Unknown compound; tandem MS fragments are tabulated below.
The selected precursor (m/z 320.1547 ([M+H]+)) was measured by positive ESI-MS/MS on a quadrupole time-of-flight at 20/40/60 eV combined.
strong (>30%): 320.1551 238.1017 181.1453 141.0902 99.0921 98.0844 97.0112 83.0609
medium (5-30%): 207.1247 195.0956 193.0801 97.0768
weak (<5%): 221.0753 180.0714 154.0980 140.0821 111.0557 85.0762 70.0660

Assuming [M+H]+, subtracting the adduct gives 320.1547 - 1.0073 = 319.1474 Da for the neutral.
Accurate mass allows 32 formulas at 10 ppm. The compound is C15H21N5OS (+2.3 ppm, 8 rings plus double bonds).
What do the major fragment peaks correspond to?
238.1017 C11H16N3OS+, loss of C4H6N2
181.1453 C9H17N4+, loss of C6H5NOS
141.0902 C6H11N3O+, loss of C9H11N2S
99.0921 C5H11N2+, loss of C10H11N3OS
98.0844 C5H10N2+, loss of C10H12N3OS
97.0112 C5H5S+, loss of C10H17N5O
83.0609 C4H7N2+, loss of C11H15N3OS
Cleaved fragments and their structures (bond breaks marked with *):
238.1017 *C1CN(C(=O)NCc2ccsc2)CCN1C
181.1453 *N1CCN(C)C(c2nccn2C)C1
141.0902 *NC(=O)N1CCN(C)C(*)C1
99.0921 *C1CN(*)CCN1C
Assigned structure C(=O)(NCc1ccsc1)N1CCN(C)C(c2nccn2C)C1; molecular formula C15H21N5OS.
